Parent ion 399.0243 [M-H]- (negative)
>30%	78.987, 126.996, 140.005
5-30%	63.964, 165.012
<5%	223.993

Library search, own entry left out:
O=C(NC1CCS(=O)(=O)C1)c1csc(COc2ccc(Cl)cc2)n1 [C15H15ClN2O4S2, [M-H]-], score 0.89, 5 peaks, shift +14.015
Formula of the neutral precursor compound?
C16H17ClN2O4S2
Inferred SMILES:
O=S1(=O)CCC(C)(NC(=O)c2csc(COc3ccc(Cl)cc3)n2)C1
MS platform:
Bruker timsTOF Pro 2
CE:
40 eV
CCS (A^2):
197.4
